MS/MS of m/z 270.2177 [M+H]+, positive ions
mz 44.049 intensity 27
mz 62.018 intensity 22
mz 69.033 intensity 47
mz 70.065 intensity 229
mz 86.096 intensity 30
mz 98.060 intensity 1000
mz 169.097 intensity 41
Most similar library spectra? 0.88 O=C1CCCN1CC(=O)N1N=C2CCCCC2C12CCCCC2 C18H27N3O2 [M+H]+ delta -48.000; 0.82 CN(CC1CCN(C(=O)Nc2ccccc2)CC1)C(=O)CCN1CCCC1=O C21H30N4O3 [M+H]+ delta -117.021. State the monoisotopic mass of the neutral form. 269.2103. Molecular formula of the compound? C14H27N3O2. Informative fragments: 70.065 = pyrrolinium (proline/pyrrolidine immonium). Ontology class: Organic acids and derivatives > Carboxylic acids and derivatives > Amino acids, peptides, and analogues. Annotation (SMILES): CC(C)N(CCNC(=O)CN1CCCC1=O)C(C)C. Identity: pramiracetam. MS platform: Orbitrap ID-X. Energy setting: NCE 60%.
